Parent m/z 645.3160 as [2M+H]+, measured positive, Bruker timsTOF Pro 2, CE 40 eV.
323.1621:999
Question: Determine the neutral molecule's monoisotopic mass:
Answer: 322.1542
Question: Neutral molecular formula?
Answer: C17H18N6O
Question: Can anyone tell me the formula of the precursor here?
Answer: C34H37N12O2+
Question: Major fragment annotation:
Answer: 323.1621 C17H19N6O+
